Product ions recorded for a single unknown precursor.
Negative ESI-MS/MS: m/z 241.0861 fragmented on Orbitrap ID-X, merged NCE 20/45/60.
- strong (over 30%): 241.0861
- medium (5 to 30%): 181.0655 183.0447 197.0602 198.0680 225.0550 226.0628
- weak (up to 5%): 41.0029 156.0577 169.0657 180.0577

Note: [M-H]- assumed; M = 241.0861 + 1.0073 = 242.0934 Da.
10 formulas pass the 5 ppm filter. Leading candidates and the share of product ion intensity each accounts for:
C15H14O3 -3.8 ppm, 100%
C6H16FN4O3P -4.2 ppm, 100%
C7H16ClFN4O2 -5.0 ppm, 98%
Candidate C15H14O3 preferred (-3.8 ppm, RDBE 9); candidates such as C6H16FN4O3P achieve the same coverage only with more heteroatom kinds.
Going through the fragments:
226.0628 C14H10O3-, loss of a methyl radical (CH3)
225.0550 C14H9O3-, loss of CH4
198.0680 C13H10O2-, loss of C2H3O
197.0602 C13H9O2-, loss of C2H4O
181.0655 C13H9O-, loss of C2H4O2
Cleavage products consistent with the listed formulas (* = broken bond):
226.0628 *Oc1cc(O)cc(C=Cc2cccc(O)c2)c1
225.0550 *Oc1cc(O)cc(C=Cc2cccc(O)c2)c1
Classify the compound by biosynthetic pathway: Shikimates and Phenylpropanoids / Stilbenoids
Compound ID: Thunalbene; molecular formula C15H14O3; SMILES COc1cc(O)cc(C=Cc2cccc(O)c2)c1
